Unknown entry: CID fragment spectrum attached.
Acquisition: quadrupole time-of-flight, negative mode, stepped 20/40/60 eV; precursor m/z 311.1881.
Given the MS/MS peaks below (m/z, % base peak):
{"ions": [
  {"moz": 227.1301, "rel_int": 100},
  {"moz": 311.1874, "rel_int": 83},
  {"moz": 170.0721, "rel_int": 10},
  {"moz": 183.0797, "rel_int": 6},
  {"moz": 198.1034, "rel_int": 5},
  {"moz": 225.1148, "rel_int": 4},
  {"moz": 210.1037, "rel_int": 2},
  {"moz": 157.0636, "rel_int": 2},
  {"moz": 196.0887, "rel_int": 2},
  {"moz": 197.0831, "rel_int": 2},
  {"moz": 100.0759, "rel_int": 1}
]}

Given [M-H]-, one obtains M = 311.1881 + 1.0073 = 312.1954 Da.
21 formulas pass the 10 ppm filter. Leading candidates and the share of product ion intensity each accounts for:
C18H24N4O +1.2 ppm, 100%
C8H22F2N10O +2.4 ppm, 94%
C16H29N2O2P -4.1 ppm, 94%
The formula C18H24N4O best accounts for the observed fragments, at +1.2 ppm and RDBE 9.
Subformula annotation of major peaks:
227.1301 C13H15N4-, loss of C5H8O
225.1148 C13H13N4-, loss of C5H10O
198.1034 C12H12N3-, loss of C6H11NO
170.0721 C10H8N3-, loss of C8H15NO
Assigned: 1-[4-(3-phenyl-1H-1,2,4-triazol-5-yl)piperidin-1-yl]pentan-1-one / C18H24N4O / CCCCC(=O)N1CCC(c2nc(-c3ccccc3)n[nH]2)CC1
